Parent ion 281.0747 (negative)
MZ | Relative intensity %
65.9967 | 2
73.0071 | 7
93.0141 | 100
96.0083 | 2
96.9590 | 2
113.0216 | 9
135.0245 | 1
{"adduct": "[M-H]-", "formula": "C13H12F2N2O3", "smiles": "CCN(C(=O)c1ccc(F)cc1F)C1CC(=O)NC1=O", "instrument": "Bruker timsTOF Pro 2", "collision_energy": "60 eV", "ccs": "160.8"}
